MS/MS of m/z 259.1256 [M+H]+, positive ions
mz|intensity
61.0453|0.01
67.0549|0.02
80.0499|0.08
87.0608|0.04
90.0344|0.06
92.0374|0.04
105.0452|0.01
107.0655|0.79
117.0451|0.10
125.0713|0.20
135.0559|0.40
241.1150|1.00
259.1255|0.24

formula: C12H16F2N2O2
precursor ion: C12H17F2N2O2+
rdbe: 5
smiles: n1c(C)ccc(NC(=O)C(C)(C)CC(F)F)c1O
instrument: Bruker timsTOF Pro 2
collision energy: 20/40/60 eV combined
ccs: 155.0
